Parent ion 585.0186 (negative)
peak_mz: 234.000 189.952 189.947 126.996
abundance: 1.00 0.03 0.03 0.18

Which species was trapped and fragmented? [2M-H]-
State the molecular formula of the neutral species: C10H12ClNO5S
Connectivity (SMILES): CCNS(=O)(=O)c1ccc(OCC(=O)O)c(Cl)c1
Known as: 2-[2-chloro-4-(ethylsulfamoyl)phenoxy]acetic acid
MS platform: Bruker timsTOF Pro 2
Collision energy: 60 eV
Collision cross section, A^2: 213.8
